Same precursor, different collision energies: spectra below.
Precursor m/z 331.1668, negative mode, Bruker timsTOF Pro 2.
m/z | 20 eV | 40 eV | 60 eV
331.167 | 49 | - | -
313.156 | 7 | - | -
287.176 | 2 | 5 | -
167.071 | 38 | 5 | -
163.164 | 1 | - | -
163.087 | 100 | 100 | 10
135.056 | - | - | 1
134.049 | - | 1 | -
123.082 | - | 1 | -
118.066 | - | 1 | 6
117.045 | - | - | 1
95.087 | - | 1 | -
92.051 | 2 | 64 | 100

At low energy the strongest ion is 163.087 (C9H11N2O-), but at high energy 92.051 (C6H6N-) outgrows it.
adduct: [M-H]-
formula: C18H24N2O4
smiles: CCNC(=O)c1ccc(NC(=O)CC2(C(=O)O)CCCCC2)cc1
